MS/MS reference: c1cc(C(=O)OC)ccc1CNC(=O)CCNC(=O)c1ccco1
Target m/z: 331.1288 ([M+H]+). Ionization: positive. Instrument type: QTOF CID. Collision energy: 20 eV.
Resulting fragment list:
(331.1284, 4) = C17H19N2O5+; (299.1033, 6) = C16H15N2O4+; (220.0975, 6) = C12H14NO3+; (166.0506, 100) = C8H8NO3+; (149.0602, 7) = C9H9O2+; (124.0397, 35) = C6H6NO2+; (112.0393, 3) = C5H6NO2+; (95.0131, 7) = C5H3O2+
CCS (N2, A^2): 185.3
